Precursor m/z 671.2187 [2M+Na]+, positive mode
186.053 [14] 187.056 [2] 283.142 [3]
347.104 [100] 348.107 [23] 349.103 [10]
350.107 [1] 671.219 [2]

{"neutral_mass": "324.1144", "formula": "C15H20N2O4S", "fragments": "186.053 C9H9NNaO2+", "groups": "amide, sulfone, pyridine", "smiles": "CCc1nc(O)c(C(=O)N2CC(C3CS(=O)(=O)C3)C2)cc1C", "instrument": "Bruker timsTOF Pro 2", "collision_energy": "stepped 20/40/60 eV", "ccs": "248.9"}
